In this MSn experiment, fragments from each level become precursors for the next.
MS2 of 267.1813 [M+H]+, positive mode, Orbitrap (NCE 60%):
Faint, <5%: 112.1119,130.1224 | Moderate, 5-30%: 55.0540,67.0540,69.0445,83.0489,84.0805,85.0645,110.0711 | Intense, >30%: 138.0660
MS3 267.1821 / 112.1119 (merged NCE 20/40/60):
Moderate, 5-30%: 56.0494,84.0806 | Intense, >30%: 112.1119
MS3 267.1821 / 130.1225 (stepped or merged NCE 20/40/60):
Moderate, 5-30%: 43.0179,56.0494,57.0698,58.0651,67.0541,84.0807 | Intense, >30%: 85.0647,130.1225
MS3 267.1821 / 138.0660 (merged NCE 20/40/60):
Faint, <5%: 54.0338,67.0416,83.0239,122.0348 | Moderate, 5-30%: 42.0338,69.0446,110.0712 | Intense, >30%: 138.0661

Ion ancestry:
C13H23N4O2+, minus C6H9N3O2 gives C7H14N+
C13H23N4O2+, minus C6H7N3O gives C7H16NO+
C13H23N4O2+, minus C7H15NO gives C6H8N3O+
Anyone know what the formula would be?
C13H22N4O2
Structure, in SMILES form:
CCN(CC1CCCO1)C(=O)Nc1cc(C)nn1C
Which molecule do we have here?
1-(1,3-dimethyl-1H-pyrazol-5-yl)-3-ethyl-3-[(oxolan-2-yl)methyl]urea
